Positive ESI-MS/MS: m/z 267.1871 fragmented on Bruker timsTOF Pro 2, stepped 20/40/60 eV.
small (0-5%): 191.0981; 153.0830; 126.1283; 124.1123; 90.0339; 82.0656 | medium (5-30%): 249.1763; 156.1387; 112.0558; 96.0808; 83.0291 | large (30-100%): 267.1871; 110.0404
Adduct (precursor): [M+H]+. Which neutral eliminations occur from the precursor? H2O (water) to 249.1763. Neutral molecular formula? C15H23FN2O. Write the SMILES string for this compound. n1cc(F)cc(CN2CCCC(CO)(C(C)C)C2)c1.
